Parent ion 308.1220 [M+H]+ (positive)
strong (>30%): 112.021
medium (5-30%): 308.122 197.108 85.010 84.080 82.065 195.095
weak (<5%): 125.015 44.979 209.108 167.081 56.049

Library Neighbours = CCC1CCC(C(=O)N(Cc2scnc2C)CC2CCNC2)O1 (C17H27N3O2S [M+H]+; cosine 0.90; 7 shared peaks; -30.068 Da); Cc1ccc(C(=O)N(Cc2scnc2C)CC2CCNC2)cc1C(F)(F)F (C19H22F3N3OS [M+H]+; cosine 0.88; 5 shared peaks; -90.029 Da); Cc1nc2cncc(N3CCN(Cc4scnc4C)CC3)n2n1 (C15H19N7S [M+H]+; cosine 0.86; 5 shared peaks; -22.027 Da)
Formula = C15H18FN3OS
Fragments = 197.108 C10H14FN2O+, 195.095 C10H15N2S+, 112.021 C5H6NS+, 84.080 C5H10N+, 82.065 C5H8N+
Groups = tertiary amine, pyridine, pyrrolidine, thiazole, aryl fluoride
Smiles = c1(OCC2CCN(Cc3scnc3C)C2)ccc(F)cn1
Instrument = Orbitrap ID-X
Collision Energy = stepped or merged NCE 20/30/60
